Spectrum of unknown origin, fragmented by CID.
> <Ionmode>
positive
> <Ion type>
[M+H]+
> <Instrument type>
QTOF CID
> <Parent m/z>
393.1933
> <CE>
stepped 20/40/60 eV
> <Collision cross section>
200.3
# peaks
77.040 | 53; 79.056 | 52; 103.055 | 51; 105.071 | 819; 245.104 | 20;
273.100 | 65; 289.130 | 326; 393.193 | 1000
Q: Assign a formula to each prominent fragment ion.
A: 289.130 C14H17N4O3+, 273.100 C13H13N4O3+, 105.071 C8H9+, 79.056 C6H7+, 77.040 C6H5+
Q: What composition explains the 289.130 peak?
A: C14H17N4O3+
Q: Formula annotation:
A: C22H24N4O3
Q: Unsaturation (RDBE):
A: 13
Q: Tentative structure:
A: CCCc1nc2c3cc(OC)c(OC)cc3n(Cc3ccc(C)cc3)c(=O)n2n1
